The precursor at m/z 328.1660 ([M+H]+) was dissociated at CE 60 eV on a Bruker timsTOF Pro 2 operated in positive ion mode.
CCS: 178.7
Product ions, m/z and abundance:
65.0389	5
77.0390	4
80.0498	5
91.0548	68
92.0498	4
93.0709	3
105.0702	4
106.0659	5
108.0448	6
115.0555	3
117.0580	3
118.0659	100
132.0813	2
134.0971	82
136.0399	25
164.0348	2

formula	C18H21N3O3
smiles	Cc1ncc(C(=O)O)cc1C(=O)N(C)Cc1ccccc1N(C)C
